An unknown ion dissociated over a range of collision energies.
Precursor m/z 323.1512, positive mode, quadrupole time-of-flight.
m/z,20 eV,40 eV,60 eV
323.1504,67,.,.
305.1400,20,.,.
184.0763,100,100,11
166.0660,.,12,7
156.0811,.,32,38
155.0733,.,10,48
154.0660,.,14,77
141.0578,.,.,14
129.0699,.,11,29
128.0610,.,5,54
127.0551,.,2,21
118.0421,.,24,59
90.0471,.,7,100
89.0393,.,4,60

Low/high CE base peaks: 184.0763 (C12H10NO+) / 90.0471 (C7H6+).
1. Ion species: [M+H]+
2. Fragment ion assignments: 305.1400 C18H17N4O+; 184.0763 C12H10NO+; 166.0660 C12H8N+; 156.0811 C11H10N+; 155.0733 C11H9N+; 154.0660 C11H8N+; 118.0421 C6H4N3+; 90.0471 C7H6+
3. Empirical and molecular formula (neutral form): C18H18N4O2
4. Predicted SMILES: Cc1cc(=O)[nH]c(CNC(=O)c2ccc(Cn3cccc3)cc2)n1
